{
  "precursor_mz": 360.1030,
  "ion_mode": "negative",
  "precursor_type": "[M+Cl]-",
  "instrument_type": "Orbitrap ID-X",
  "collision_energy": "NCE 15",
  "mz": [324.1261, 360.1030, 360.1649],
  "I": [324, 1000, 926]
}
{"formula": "C17H16FN5O", "smiles": "O=C(NCCn1ccc(-c2ccccn2)n1)Nc1ccc(F)cc1"}
